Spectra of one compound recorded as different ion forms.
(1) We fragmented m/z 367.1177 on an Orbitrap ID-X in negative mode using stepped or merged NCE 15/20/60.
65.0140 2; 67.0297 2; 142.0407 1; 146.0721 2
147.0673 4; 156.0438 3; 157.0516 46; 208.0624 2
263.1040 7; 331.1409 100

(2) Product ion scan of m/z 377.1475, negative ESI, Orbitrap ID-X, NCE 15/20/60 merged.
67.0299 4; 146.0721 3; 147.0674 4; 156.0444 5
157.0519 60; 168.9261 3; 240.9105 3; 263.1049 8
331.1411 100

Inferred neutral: 332.1483 from 367.1177 as [M+Cl]-; 332.1493 from 377.1475 as [M+HCOO]-
Formula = C17H16N8
Fragments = from the [M+Cl]- precursor, 331.1409 C17H15N8-; 157.0516 C8H5N4-; 156.0438 C8H4N4-
Name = 2-N-(1H-benzimidazol-5-yl)-4-N-(3-cyclopropyl-1H-pyrazol-5-yl)pyrimidine-2,4-diamine
Smiles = c1cc(Nc2cc(C3CC3)[nH]n2)nc(Nc2ccc3nc[nH]c3c2)n1
